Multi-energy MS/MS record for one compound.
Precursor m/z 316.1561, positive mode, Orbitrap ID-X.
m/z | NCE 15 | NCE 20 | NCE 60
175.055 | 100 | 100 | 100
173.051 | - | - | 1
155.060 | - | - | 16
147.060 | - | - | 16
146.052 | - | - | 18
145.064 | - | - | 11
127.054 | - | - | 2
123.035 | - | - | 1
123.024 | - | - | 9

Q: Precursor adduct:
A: [M+H]+
Q: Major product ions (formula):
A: 175.055 C11H8FO+; 147.060 C10H8F+; 146.052 C10H7F+; 145.064 C10H9O+
Q: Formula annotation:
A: C16H18FN5O
Q: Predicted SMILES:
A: CCCCn1nnnc1NCc1ccc(-c2ccc(F)cc2)o1
